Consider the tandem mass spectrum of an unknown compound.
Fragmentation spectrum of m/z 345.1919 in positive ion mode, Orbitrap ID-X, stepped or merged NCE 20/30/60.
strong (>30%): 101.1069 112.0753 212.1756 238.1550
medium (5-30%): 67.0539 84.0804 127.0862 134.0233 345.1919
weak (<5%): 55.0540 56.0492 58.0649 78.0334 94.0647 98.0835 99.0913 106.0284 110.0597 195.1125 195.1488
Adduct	[M+H]+
Formula	C18H24N4O3
Groups	amide; tertiary amine; piperidine; piperazine; furan
Smiles	CN1CCN(C(=O)C2CCN(C(=O)c3cc4occc4[nH]3)CC2)CC1
